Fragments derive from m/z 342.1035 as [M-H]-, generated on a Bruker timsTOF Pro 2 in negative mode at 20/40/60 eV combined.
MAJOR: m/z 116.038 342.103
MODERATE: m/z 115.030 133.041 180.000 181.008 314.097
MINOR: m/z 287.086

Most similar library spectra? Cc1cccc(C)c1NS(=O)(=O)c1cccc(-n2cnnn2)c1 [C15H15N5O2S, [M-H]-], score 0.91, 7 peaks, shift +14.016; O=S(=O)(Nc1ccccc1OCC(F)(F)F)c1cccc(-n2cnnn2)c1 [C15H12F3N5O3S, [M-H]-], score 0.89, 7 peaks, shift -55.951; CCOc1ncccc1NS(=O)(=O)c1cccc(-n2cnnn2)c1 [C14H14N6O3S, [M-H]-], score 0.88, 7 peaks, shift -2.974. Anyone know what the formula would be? C16H17N5O2S. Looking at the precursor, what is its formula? C16H16N5O2S-. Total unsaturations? 11. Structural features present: aniline nitrogen; sulfonamide; benzene ring. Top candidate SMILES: CCc1cccc(C)c1NS(=O)(=O)c1cccc(-n2cnnn2)c1.
